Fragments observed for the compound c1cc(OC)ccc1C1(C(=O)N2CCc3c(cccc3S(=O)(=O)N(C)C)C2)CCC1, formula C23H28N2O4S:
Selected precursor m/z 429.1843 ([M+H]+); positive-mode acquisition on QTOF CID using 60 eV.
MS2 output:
m=77.0391 h=7 C6H5+
m=91.0547 h=41 C7H7+
m=103.0549 h=19 C8H7+
m=105.0705 h=21 C8H9+
m=107.0501 h=11 C7H7O+
m=115.0551 h=22 C9H7+
m=117.0701 h=22 C9H9+
m=118.0419 h=5 C8H6O+
m=119.0863 h=7 C9H11+
m=121.0658 h=15 C8H9O+
m=130.0670 h=18
m=131.0496 h=6 C9H7O+
m=132.0577 h=13 C9H8O+
m=133.0659 h=69 C9H9O+
m=135.0815 h=52 C9H11O+
m=146.0666 h=14
m=147.0812 h=100 C10H11O+
m=161.0969 h=9 C11H13O+
m=170.0973 h=9 C12H12N+
m=265.1468 h=14
